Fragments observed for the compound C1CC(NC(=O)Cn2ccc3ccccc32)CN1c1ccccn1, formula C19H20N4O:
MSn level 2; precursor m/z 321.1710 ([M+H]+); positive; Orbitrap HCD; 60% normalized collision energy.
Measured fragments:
#m/e	Height
96.044	0.035
107.060	0.109
119.060	0.027
130.065	1.000
132.068	0.037
145.075	0.035
147.091	0.118
